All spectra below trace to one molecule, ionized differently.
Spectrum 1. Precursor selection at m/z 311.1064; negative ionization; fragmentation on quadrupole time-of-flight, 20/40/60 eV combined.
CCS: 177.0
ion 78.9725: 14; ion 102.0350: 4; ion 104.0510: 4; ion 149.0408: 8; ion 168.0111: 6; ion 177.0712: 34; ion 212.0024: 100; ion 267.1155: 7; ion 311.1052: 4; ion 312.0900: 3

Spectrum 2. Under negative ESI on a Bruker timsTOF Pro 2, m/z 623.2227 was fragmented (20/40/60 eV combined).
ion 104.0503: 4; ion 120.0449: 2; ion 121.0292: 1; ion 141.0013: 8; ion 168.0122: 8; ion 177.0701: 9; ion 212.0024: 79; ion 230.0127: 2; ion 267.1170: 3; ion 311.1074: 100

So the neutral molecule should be 312.1137 from 311.1064 as [M-H]-, 312.1150 from 623.2227 as [2M-H]-.
Question: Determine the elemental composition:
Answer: C14H20N2O4S
Question: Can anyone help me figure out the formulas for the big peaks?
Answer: from the [M-H]- precursor, 267.1155 C13H19N2O2S-, 212.0024 C8H6NO4S-, 168.0111 C7H6NO2S-, 102.0350 C7H4N-, 78.9725 HNO2S-
Question: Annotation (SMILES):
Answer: CCN(CC1CC1)S(=O)(=O)NCc1cccc(C(=O)O)c1
